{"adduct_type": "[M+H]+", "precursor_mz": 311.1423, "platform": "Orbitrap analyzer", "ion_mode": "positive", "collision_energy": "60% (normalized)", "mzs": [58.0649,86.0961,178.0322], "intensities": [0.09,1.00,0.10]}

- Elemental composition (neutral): C15H22N2O3S
- Identify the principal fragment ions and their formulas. 178.0322 C9H8NOS+; 86.0961 C5H12N+; 58.0649 C3H8N+
- Best-matching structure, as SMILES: CCN(CC)CC(=O)Nc1sc2c(c1C(=O)OC)CCC2
